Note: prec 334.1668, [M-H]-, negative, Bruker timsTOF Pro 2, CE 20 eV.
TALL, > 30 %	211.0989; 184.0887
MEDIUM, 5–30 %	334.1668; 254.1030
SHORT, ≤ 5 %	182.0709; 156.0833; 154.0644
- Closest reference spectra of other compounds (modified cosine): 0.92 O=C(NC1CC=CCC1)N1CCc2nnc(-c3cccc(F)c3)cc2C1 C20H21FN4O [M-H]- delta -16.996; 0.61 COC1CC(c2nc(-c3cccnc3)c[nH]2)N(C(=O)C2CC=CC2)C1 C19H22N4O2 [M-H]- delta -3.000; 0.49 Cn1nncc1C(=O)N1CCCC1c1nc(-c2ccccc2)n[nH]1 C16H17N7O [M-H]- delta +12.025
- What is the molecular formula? C19H21N5O
- Peak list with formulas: 254.1030 C13H12N5O-; 211.0989 C12H11N4-; 184.0887 C11H10N3-
- Candidate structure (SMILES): O=C(NC1CC=CCC1)N1CCc2nnc(-c3ccncc3)cc2C1
